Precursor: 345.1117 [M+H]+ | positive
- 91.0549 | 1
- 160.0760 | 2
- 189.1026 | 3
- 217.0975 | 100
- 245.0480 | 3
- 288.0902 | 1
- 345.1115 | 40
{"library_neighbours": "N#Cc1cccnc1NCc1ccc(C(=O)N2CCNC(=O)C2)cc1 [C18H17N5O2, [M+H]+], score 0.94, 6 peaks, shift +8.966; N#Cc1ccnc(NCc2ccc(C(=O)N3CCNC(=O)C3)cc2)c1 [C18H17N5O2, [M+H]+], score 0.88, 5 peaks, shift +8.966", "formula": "C17H17ClN4O2", "groups": "amide; lactam; benzene ring; pyridine; piperazine; aryl chloride", "name": "4-(4-{[(3-chloropyridin-2-yl)amino]methyl}benzoyl)piperazin-2-one", "smiles": "O=C1CN(C(=O)c2ccc(CNc3ncccc3Cl)cc2)CCN1", "instrument": "Bruker timsTOF Pro 2", "collision_energy": "20 eV", "ccs": "175.8"}
